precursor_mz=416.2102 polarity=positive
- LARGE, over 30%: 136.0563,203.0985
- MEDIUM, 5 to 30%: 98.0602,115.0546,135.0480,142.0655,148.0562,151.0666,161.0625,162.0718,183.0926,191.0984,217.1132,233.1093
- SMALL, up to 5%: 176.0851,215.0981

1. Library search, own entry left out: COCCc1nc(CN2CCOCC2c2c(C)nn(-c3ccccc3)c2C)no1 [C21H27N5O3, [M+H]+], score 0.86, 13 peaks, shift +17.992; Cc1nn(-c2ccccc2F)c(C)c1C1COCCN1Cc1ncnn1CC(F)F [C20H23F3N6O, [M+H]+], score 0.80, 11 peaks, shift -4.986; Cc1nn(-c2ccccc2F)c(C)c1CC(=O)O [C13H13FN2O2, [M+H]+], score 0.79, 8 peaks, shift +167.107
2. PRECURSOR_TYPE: [M+H]+
3. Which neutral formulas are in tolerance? C21H26FN5O3 (+2.3 ppm), C22H35Cl2NO2 (-3.8 ppm), C16H32F2N3O5P (-4.4 ppm); 86 CHNOPSFCl formulas within 10 ppm
4. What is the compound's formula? C21H26FN5O3
5. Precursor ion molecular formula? C21H27FN5O3+
6. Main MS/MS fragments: 233.1093 C13H14FN2O+, 217.1132 C13H14FN2+, 215.0981 C13H12FN2+, 203.0985 C12H12FN2+, 191.0984 C11H12FN2+, 98.0602 C5H8NO+
7. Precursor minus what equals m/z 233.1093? C8H13N3O2
8. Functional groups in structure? methoxy; tertiary amine; benzene ring; morpholine; pyrazole; aryl fluoride
9. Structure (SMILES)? COCCc1nc(CN2CCOCC2c2c(C)nn(-c3ccccc3F)c2C)no1
10. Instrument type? Bruker timsTOF Pro 2
11. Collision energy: 60 eV
12. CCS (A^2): 185.4
